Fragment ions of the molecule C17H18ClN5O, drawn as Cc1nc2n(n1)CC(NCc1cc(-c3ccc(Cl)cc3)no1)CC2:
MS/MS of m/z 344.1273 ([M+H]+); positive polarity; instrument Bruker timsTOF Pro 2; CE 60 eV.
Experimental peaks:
68.049	12.5
78.034	11.9
82.065	19.4
95.061	7.6
97.063	8.9
98.071	5.2
110.072	22.7
111.000	27.7
121.064	5.5
124.087	5.2
134.072	11.3
136.087	50.7
138.011	100.0
138.995	6.2
154.066	5.0
164.026	47.0
192.021	13.0
Collision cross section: 180.6
